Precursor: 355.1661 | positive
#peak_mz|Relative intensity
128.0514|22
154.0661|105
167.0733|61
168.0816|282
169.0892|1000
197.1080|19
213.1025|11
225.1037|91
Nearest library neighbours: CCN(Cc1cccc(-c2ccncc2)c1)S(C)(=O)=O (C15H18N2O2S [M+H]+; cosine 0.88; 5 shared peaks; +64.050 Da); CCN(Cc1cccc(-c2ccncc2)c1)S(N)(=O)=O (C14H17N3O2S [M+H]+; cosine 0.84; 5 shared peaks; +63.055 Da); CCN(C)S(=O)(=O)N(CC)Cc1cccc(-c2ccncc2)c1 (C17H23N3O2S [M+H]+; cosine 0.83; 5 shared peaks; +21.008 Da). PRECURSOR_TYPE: [M+H]+. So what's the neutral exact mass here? 354.1580. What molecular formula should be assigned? C20H22N2O4. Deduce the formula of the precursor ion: C20H23N2O4+. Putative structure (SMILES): O=C(NCC1(C(=O)O)CCOCC1)c1cc(C2CC2)nc2ccccc12. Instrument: Bruker timsTOF Pro 2. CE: 60 eV. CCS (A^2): 189.0.
